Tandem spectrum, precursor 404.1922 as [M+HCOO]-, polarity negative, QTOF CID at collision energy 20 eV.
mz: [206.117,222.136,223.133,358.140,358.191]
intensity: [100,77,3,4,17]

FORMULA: C18H25N5O3
FRAGMENTS: 358.191 C18H24N5O3-, 222.136 C10H16N5O-, 206.117 C12H16NO2-
SMILES: CCn1ncnc1CNC(=O)N1Cc2ccc(OC)cc2OC(C)(C)C1
